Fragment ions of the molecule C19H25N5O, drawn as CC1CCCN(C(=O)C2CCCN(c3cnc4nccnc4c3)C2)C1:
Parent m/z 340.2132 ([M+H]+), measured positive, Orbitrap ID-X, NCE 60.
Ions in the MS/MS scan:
55.0539|63(C4H7+) 83.0851|30(C6H11+) 84.0803|15(C5H10N+) 98.0960|20(C6H12N+) 100.1116|37(C6H14N+) 110.0961|32(C7H12N+) 126.0909|22(C7H12NO+) 146.0710|15 154.1222|16(C9H16NO+) 159.0662|17(C8H7N4+) 185.0819|22(C10H9N4+) 213.1134|100(C12H13N4+)
